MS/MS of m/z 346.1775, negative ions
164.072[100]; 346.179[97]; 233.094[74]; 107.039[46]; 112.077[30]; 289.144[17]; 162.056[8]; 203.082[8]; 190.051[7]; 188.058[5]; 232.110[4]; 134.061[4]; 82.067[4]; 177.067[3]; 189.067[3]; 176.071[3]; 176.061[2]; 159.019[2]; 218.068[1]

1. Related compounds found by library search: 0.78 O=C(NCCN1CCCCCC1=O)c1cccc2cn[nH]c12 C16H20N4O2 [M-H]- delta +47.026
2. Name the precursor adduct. [M-H]-
3. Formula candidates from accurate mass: C18H25N3O4 (+0.8 ppm), C13H26ClN7O2 (+3.2 ppm), C17H30ClNO4 (-4.5 ppm), C19H26FN3S (+4.7 ppm); 35 CHNOPSFCl formulas within 10 ppm
4. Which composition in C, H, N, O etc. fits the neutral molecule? C18H25N3O4
5. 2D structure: N(CCN1CCCCCC1=O)C(=O)c1cc(NC(=O)CC)ccc1O
6. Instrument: Bruker timsTOF Pro 2
7. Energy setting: 40 eV
8. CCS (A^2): 188.3
